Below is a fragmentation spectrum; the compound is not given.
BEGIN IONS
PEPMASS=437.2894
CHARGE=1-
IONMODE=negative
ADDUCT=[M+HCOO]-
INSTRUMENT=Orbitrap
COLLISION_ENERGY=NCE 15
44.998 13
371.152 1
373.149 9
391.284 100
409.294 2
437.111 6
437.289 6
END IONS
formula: C24H40O4
groups: carboxylic acid; alcohol; steroid-type tetracycle
smiles: CC(CCC(=O)O)C1CCC2C3C(O)CC4CC(O)CCC4(C)C3CCC12C
